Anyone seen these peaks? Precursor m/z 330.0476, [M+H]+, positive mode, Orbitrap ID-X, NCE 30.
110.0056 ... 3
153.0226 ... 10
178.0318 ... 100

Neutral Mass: 329.0405
Formula: C14H11N5OS2
Fragments: 178.0318 C9H8NOS+, 153.0226 C5H5N4S+
Smiles: Cc1oc(-c2cccs2)nc1CSc1ncnc2nc[nH]c12
